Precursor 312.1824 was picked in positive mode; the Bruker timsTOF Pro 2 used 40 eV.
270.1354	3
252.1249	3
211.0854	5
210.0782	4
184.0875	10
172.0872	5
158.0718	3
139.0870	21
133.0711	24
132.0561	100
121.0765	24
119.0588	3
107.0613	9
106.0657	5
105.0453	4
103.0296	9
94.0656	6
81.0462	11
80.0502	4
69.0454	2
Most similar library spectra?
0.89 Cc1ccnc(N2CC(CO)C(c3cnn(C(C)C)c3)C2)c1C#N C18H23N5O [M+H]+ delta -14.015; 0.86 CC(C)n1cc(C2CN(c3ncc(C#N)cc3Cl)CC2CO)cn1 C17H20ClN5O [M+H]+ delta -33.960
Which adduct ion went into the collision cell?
[M+H]+
Formula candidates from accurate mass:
C17H21N5O (+1.6 ppm), C16H25NO5 (+5.9 ppm), C14H27F2NO2S (+6.6 ppm), C14H25N5OS (-9.2 ppm); 20 CHNOPSFCl formulas within 10 ppm
Which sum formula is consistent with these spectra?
C17H21N5O
Functional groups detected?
alcohol, nitrile, pyridine, pyrrolidine, pyrazole
Structural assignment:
CC(C)n1cc(C2CN(c3cccc(C#N)n3)CC2CO)cn1
